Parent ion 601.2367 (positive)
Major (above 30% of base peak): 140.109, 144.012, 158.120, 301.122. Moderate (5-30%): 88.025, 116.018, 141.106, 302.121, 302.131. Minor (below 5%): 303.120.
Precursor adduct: [2M+H]+. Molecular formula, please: C13H20N2O4S. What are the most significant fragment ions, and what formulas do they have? 158.120 C8H16NO2+; 144.012 C5H6NO2S+; 140.109 C8H14NO+; 116.018 C4H6NOS+. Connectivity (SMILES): C(=O)(O)CCC1CCCCN1C(=O)CN1CSCC1=O. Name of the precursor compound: 3-{1-[2-(4-oxo-1,3-thiazolidin-3-yl)acetyl]piperidin-2-yl}propanoic acid. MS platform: Bruker timsTOF Pro 2. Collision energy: 40 eV. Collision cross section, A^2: 222.0.
